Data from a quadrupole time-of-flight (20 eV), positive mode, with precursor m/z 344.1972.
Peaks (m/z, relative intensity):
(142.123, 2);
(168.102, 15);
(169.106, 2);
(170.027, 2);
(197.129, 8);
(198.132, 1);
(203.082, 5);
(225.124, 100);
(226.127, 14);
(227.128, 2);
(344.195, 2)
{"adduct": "[M+H]+", "formula": "C19H25N3O3", "smiles": "O=C(NCC(=O)N1CCc2ccccc21)N1CCC2(CCOCC2)C1"}
